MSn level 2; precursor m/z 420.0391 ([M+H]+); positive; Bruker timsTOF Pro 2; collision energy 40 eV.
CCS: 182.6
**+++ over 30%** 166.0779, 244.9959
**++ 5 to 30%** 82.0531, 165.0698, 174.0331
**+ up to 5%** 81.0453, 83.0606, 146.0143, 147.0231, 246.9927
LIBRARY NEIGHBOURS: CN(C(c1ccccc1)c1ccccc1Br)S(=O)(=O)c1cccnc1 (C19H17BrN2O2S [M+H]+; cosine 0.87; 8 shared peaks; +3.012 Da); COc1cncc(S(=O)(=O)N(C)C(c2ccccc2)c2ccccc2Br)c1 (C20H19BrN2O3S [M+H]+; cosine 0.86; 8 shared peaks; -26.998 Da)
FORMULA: C18H18BrN3O2S
PRECURSOR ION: C18H19BrN3O2S+
FRAGMENTS: 244.9959 C13H10Br+, 174.0331 C5H8N3O2S+, 166.0779 C13H10+, 165.0698 C13H9+, 82.0531 C4H6N2+
RDBE: 11
GROUPS: sulfonamide, benzene ring, pyrazole, aryl bromide
SMILES: CN(C(c1ccccc1)c1ccccc1Br)S(=O)(=O)c1ccnn1C
